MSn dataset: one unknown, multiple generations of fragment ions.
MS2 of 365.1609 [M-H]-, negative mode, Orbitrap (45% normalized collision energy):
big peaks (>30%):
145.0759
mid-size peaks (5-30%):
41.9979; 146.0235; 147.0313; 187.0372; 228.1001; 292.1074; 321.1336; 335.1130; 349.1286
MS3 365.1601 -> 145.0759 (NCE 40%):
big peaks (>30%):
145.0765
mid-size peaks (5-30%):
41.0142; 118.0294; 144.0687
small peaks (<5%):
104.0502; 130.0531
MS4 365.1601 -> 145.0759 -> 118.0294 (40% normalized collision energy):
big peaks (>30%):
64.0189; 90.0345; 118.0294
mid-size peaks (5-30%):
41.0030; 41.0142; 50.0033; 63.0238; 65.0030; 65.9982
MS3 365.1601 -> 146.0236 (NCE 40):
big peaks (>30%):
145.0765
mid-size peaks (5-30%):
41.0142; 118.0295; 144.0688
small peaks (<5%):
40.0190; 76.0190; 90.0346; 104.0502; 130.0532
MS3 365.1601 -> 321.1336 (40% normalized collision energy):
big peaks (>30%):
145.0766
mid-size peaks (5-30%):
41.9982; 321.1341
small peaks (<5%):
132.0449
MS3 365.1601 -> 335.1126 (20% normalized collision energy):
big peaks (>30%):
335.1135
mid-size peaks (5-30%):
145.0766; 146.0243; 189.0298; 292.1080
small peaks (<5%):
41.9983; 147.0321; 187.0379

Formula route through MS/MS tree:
C20H21N4O3- -(C2H4O)-> C18H17N4O2-
C20H21N4O3- -(C2H6)-> C18H15N4O3-
FORMULA: C20H22N4O3
SMILES: COc1ccc(Cc2n[nH]c(Nc3cc(C)cc(C)c3)nc2=O)cc1OC
